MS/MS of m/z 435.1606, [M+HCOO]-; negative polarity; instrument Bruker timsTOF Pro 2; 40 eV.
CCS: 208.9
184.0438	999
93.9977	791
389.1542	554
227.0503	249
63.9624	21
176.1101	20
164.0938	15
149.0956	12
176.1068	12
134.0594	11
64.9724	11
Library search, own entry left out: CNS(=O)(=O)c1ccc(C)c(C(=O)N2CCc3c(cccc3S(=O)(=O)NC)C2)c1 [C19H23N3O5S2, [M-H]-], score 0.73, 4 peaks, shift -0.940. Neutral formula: C20H26N2O4S. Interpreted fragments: 389.1542 C20H25N2O4S-, 184.0438 C8H10NO2S-, 93.9977 CH4NO2S-. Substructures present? amide, sulfonamide, benzene ring. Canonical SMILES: CCCOc1ccc(CNC(=O)c2cc(S(=O)(=O)NC)ccc2C)c(C)c1.
